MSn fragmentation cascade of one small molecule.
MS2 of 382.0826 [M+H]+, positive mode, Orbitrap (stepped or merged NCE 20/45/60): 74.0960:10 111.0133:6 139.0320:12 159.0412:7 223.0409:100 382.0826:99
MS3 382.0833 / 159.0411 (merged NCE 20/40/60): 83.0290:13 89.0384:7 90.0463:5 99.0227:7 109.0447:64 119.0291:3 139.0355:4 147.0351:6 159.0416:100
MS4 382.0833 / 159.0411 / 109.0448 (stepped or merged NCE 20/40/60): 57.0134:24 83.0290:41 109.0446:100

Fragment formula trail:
C17H15F3N3O2S+, minus C9H9N3O2S gives C8H6F3+, minus CF2 gives C7H6F+
1. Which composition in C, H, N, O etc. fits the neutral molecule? C17H14F3N3O2S
2. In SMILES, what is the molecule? Cn1c(=O)c2c(SCc3cccc(C(F)(F)F)c3)ccnc2n(C)c1=O
